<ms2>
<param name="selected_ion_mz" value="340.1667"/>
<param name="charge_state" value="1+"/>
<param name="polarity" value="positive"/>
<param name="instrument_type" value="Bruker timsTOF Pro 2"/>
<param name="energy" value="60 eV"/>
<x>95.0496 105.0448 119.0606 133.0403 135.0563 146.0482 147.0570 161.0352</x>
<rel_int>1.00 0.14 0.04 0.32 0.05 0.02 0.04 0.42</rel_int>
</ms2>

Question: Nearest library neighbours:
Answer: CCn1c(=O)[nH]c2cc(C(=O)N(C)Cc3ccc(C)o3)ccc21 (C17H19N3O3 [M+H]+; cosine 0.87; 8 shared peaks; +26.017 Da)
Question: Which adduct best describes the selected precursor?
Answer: [M+H]+
Question: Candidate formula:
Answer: C19H21N3O3
Question: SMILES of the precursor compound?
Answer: Cc1ccc(CN(C)C(=O)c2ccc3c(c2)[nH]c(=O)n3CC2CC2)o1
